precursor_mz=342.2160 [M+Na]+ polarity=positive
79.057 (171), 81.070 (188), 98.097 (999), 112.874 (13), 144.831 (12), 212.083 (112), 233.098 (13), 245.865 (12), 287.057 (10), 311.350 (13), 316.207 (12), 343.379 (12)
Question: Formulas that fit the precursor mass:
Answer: C15H30FN3O3 (-1.1 ppm), C18H29N3O2 (+2.5 ppm), C16H34NO3P (-2.7 ppm), C13H30ClN7 (+5.2 ppm); 9 CHNOPSFCl formulas within 10 ppm
Question: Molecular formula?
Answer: C18H29N3O2
Question: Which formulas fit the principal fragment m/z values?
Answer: 98.097 C6H12N+; 81.070 C6H9+
Question: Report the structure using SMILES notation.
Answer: Cc1nc(C2(NC(=O)C(C)CC3CCCC3)CCCCC2)no1
Question: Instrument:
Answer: Bruker timsTOF Pro 2
Question: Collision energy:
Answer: 60 eV
Question: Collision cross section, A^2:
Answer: 188.4
